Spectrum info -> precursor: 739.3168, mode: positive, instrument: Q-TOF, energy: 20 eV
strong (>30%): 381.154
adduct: [2M+Na]+
formula: C18H22N4O4
precursor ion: C36H44N8NaO8+
